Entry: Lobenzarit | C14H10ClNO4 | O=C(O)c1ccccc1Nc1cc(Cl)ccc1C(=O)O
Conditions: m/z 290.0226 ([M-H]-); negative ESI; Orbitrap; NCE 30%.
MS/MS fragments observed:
+++ (above 30% of base peak)	202.0417 [C12H9ClN-]; 44.9977 [CHO2-]
++ (5-30%)	166.0652 [C12H8N-]; 166.0055; 290.0213 [C14H9ClNO4-]; 246.0315 [C13H9ClNO2-]
+ (below 5%)	228.0209 [C13H7ClNO-]; 41.9980
